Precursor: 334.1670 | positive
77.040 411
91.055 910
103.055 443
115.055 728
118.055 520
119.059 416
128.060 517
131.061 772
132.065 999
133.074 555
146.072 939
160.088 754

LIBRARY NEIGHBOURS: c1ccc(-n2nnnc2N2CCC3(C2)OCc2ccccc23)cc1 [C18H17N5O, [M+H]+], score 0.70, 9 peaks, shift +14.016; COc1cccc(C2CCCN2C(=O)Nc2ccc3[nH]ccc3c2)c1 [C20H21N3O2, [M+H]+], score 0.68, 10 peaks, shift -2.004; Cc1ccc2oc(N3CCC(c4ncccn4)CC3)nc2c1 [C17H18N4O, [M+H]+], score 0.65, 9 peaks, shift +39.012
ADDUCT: [M+H]+
NEUTRAL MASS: 333.1590
FORMULA: C19H19N5O
PRECURSOR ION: C19H20N5O+
FRAGMENTS: 115.055 C9H7+; 103.055 C8H7+; 91.055 C7H7+
DIAGNOSTIC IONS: 91.055 = benzyl/tropylium, 77.040 = phenyl
GROUPS: benzene ring; pyrrolidine
SMILES: Cc1ccc(-n2nnnc2N2CCC3(C2)OCc2ccccc23)cc1
INSTRUMENT: Bruker timsTOF Pro 2
COLLISION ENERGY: 60 eV
CCS: 180.0
